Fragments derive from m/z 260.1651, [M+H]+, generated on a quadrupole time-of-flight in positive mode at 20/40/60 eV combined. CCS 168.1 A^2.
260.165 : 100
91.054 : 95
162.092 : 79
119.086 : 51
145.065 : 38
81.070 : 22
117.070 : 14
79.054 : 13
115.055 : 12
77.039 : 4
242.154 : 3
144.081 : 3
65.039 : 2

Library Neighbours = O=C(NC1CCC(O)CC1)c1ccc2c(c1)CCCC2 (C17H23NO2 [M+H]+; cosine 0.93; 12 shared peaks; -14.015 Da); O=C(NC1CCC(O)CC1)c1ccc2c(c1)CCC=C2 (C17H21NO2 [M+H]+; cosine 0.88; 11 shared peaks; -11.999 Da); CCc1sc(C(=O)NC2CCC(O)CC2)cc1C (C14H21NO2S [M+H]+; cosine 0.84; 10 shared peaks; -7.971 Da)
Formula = C16H21NO2
Precursor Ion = C16H22NO2+
Fragments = 162.092 C10H12NO+, 145.065 C10H9O+, 119.086 C9H11+, 91.054 C7H7+, 81.070 C6H9+
Diagnostic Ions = 91.054 = benzyl/tropylium, 77.039 = phenyl
Groups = amide; alcohol; benzene ring
Smiles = O=C(NC1CCC(O)CC1)c1ccc2c(c1)CCC2
